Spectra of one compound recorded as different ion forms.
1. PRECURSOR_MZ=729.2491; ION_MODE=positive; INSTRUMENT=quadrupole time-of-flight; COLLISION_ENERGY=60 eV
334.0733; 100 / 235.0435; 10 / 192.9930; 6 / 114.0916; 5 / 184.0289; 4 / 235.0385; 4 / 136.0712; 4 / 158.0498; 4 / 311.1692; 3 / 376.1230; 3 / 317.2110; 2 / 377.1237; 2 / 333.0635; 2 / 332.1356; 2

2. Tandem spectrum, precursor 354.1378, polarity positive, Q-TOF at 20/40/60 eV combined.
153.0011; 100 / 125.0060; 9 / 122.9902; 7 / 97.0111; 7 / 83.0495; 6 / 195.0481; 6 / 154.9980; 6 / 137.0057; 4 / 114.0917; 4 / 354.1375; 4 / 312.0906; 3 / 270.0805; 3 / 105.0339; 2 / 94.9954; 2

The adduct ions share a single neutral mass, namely 353.1299 from 729.2491 as [2M+Na]+; 353.1305 from 354.1378 as [M+H]+.
Formula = C17H23NO5S
Fragments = from the [M+H]+ precursor, 153.0011 C7H5O2S+; 125.0060 C6H5OS+; 122.9902 C6H3OS+; 97.0111 C5H5S+; 83.0495 C5H7O+
Smiles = C1CC(N(CC(=O)O)C(=O)c2ccc(S(=O)C(C)C)cc2)CCO1
